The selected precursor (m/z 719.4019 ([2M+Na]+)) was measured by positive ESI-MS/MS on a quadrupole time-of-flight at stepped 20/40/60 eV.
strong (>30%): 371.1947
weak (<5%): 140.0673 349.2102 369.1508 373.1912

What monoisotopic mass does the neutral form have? 348.2049. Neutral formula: C19H28N2O4. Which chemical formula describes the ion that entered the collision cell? C38H56N4NaO8+. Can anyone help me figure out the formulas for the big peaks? 371.1947 C19H28N2NaO4+.
